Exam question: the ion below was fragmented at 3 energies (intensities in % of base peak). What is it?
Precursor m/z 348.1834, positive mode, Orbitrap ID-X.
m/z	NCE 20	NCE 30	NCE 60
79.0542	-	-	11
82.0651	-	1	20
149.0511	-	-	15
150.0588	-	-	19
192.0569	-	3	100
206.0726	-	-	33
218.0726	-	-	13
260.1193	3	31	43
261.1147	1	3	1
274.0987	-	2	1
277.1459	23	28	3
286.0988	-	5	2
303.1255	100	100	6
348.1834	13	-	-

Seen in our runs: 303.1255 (C15H16FN4O2+) tops the low-energy scan, 192.0569 (C9H7FN3O+) tops the high-energy scan.
adduct: [M+H]+
fragments: 303.1255 C15H16FN4O2+; 277.1459 C14H18FN4O+; 260.1193 C14H15FN3O+; 218.0726 C11H9FN3O+; 206.0726 C10H9FN3O+; 192.0569 C9H7FN3O+; 82.0651 C5H8N+; 79.0542 C6H7+
formula: C17H22FN5O2
smiles: CCNC(=O)N1CCC(Cc2n[nH]c(=O)n2-c2ccccc2F)CC1
